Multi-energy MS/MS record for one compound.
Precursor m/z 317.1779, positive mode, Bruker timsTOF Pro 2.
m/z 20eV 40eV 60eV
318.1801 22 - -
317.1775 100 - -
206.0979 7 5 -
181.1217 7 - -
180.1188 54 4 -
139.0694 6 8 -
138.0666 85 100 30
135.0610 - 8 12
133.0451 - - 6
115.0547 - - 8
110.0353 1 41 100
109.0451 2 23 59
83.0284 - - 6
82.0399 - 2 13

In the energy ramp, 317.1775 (C17H22FN4O+) starts as the base peak and 110.0353 (C4H4N3O+) ends as it.
Name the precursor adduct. [M+H]+
Major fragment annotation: 180.1188 C11H15FN+, 138.0666 C6H8N3O+, 135.0610 C9H8F+, 110.0353 C4H4N3O+, 109.0451 C7H6F+, 82.0399 C3H4N3+
What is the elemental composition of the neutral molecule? C17H21FN4O
Assigned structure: CCn1cc(NC(=O)N2CCCC2Cc2ccc(F)cc2)cn1
